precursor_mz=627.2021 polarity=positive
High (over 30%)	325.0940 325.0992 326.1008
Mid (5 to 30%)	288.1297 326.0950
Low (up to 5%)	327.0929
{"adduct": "[2M+Na]+", "formula": "C16H15FN2O3", "rdbe": "10", "instrument": "Bruker timsTOF Pro 2", "collision_energy": "20 eV", "ccs": "243.1"}
